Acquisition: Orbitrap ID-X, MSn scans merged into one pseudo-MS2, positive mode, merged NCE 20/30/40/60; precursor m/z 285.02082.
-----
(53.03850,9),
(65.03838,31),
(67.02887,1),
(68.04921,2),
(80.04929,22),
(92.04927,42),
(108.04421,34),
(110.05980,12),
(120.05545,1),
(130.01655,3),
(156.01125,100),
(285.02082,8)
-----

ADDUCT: [M+H]+
FORMULA: C10H9ClN4O2S
PRECURSOR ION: C10H10ClN4O2S+
FRAGMENTS: 156.01125 C6H6NO2S+; 130.01655 C4H5ClN3+; 92.04927 C6H6N+
RDBE: 8
SMILES: Nc1ccc(S(=O)(=O)Nc2ccc(Cl)nn2)cc1
NAME: Sulfachloropyridazine
